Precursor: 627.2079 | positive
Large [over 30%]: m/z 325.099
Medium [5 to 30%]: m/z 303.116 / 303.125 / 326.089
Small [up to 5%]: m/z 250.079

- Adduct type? [2M+Na]+
- Exact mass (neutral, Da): 302.1089
- What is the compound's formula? C16H18N2O2S
- Calculated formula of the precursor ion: C32H36N4NaO4S2+
- Identify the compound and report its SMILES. CCc1ncsc1C(=O)N1CCc2ccccc2C1CO
- MS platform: Bruker timsTOF Pro 2
- Collision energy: stepped 20/40/60 eV
- Collision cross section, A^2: 247.2
